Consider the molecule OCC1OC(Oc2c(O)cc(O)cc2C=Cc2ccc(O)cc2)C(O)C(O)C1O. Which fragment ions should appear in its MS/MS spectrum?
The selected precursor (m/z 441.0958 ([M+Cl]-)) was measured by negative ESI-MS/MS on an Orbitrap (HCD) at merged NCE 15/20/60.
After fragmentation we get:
93.0341 ... 5
119.0498 ... 2
124.0162 ... 3
137.0240 ... 9
149.0241 ... 5
173.0605 ... 6
201.0553 ... 2
215.0714 ... 4
225.0556 ... 5
242.0589 ... 3
243.0660 ... 100
405.1188 ... 60
